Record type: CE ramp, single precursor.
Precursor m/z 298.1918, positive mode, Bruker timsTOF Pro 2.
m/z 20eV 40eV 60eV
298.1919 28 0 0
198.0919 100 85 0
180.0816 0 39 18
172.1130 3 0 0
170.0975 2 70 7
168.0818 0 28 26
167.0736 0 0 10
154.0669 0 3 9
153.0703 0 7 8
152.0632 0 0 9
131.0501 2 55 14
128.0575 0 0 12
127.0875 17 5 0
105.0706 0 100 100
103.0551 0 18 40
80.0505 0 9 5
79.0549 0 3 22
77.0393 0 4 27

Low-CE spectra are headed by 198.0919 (C13H12NO+); high-CE spectra are headed by 105.0706 (C8H9+).
Which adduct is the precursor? [M+H]+
Formula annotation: C18H23N3O
SMILES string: NCC1CCN(C(=O)c2cccn2CCc2ccccc2)C1
